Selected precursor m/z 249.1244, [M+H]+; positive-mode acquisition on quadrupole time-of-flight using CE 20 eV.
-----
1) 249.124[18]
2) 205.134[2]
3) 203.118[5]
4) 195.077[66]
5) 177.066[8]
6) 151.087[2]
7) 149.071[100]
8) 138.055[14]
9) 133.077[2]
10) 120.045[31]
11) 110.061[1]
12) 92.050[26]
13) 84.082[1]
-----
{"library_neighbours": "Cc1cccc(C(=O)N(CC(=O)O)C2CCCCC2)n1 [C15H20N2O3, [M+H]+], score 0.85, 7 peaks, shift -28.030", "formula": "C13H16N2O3", "smiles": "Cc1cccc(C(=O)N(CC(=O)O)CC2CC2)n1", "name": "2-[N-(cyclopropylmethyl)-1-(6-methylpyridin-2-yl)formamido]acetic acid"}
